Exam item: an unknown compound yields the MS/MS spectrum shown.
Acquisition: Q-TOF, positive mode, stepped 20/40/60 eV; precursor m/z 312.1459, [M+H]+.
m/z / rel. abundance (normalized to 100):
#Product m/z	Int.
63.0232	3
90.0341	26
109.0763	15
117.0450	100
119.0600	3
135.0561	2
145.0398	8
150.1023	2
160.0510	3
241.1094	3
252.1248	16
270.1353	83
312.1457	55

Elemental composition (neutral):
C16H17N5O2
Notes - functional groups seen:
amide; nitrile; pyridine; piperidine
Name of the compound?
2-methyl-6-[3-(5-methyl-1,2,4-oxadiazol-3-yl)piperidine-1-carbonyl]pyridine-3-carbonitrile
Connectivity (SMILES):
Cc1nc(C2CCCN(C(=O)c3ccc(C#N)c(C)n3)C2)no1
